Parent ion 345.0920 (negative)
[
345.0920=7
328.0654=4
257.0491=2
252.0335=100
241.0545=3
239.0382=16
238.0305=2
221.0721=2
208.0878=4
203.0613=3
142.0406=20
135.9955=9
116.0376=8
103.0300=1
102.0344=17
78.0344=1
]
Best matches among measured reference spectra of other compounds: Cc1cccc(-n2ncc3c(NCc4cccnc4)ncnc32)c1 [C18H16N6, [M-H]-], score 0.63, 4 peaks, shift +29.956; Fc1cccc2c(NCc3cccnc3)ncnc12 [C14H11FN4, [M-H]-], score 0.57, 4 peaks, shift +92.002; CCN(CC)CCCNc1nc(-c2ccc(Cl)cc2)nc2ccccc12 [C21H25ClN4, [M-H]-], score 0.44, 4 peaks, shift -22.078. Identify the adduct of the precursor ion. [M-H]-. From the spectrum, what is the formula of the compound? C20H15ClN4. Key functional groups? benzene ring, pyridine, pyrimidine, aryl chloride. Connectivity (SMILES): c1cccc2nc(-c3ccc(Cl)cc3)nc(NCc3cccnc3)c12. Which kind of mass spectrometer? Orbitrap ID-X. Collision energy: NCE 60%.
